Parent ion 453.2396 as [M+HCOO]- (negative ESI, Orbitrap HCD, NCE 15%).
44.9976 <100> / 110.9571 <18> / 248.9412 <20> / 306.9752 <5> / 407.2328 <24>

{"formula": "C25H32N2O3"}
